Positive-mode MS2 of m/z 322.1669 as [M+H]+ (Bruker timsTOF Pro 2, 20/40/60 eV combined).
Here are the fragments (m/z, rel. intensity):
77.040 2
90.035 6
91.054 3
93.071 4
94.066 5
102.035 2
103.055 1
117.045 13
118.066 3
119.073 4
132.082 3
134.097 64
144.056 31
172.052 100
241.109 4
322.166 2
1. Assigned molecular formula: C18H19N5O
2. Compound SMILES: Cn1cccc1C1CCCN1C(=O)c1ccc(-c2ncn[nH]2)cc1
